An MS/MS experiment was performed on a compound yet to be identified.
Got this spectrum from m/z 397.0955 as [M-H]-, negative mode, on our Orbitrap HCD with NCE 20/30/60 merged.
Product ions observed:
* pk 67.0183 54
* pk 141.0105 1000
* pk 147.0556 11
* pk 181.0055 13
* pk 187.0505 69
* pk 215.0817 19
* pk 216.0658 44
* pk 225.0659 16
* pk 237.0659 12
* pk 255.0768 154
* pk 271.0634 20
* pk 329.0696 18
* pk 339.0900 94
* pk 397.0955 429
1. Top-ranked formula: C21H19ClN2O4
2. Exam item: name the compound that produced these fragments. N-(3-{[(4-chloro-2-methylphenoxy)acetyl]amino}-4-methylphenyl)-2-furamide
3. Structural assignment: Cc1ccc(NC(=O)c2ccco2)cc1NC(=O)COc1ccc(Cl)cc1C
